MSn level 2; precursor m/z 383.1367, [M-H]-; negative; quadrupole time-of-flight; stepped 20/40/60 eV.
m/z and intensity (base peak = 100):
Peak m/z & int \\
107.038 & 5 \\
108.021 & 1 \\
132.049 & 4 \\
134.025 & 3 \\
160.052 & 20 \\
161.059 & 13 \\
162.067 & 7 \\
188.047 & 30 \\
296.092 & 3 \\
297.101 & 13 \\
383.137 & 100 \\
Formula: C19H20N4O5
Rdbe: 12
Smiles: Cc1[nH]c2ccnn2c(=O)c1CC(=O)Nc1ccc(OCCCC(=O)O)cc1
